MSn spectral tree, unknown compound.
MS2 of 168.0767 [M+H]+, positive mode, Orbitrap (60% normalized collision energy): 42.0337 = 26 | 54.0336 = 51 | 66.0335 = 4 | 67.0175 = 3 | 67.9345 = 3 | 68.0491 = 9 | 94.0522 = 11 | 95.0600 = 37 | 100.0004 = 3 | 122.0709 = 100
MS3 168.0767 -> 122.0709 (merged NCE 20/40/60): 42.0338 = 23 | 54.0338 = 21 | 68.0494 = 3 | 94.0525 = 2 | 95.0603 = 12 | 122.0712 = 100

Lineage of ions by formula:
C7H10N3O2+ -(CH2O2)-> C6H8N3+
1. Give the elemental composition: C7H9N3O2
2. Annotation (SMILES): N(CC(=O)O)c1cc(C)ncn1
